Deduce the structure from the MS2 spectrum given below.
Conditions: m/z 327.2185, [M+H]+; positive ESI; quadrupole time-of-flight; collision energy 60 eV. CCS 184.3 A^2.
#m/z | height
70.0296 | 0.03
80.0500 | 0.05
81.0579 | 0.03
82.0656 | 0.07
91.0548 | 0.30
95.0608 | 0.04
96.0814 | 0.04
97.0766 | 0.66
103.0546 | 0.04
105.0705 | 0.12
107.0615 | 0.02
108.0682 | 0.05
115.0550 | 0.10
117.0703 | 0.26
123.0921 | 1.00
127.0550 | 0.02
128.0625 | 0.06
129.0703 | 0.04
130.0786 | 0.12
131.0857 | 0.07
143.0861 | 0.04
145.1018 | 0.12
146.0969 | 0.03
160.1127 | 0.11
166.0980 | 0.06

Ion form [M+H]+; neutral M computed as 327.2185 - 1.0073 = 326.2112.
Of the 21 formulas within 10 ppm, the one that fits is C19H26N4O (+1.7 ppm, RDBE 9).
Observed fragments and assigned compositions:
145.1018 C11H13+, loss of C8H14N4O
130.0786 C10H10+, loss of C9H17N4O
123.0921 C7H11N2+, loss of C12H16N2O
117.0703 C9H9+, loss of C10H18N4O
105.0705 C8H9+, loss of C11H18N4O
97.0766 C5H9N2+, loss of C14H18N2O
91.0548 C7H7+, loss of C12H20N4O; benzyl/tropylium
Substructure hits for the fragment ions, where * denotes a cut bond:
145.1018 *CCC(c1ccccc1)C(*)C
130.0786 *CC(c1ccccc1)C(*)C
123.0921 *C(C)c1cnn(C)c1C
105.0705 *CC(*)c1ccccc1
All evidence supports C19H26N4O with the connectivity Cc1c(C(C)NC(=O)N2CCC(c3ccccc3)C2C)cnn1C.
